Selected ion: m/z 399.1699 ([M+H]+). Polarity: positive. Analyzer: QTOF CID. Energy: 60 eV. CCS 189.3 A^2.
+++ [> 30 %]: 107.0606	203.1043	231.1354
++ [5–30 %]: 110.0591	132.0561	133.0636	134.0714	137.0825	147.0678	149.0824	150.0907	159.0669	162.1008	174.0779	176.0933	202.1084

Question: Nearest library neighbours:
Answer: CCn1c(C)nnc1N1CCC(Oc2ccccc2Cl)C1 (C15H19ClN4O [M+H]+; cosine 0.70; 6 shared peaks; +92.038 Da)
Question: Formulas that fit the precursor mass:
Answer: C20H23ClN6O (+1.1 ppm), C12H24ClF5N6O (+1.5 ppm), C20H25F3N2OS (-3.4 ppm), C21H18N8O (+5.7 ppm), C11H24FN8O5P (+8.8 ppm); 121 CHNOPSFCl formulas within 10 ppm
Question: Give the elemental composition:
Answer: C20H23ClN6O
Question: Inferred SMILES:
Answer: c1ccc(Cl)c(OC2CCN(c3nnc(CCc4cncnc4)n3CC)C2)c1
Question: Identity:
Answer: 5-(2-{5-[3-(2-chlorophenoxy)pyrrolidin-1-yl]-4-ethyl-4H-1,2,4-triazol-3-yl}ethyl)pyrimidine
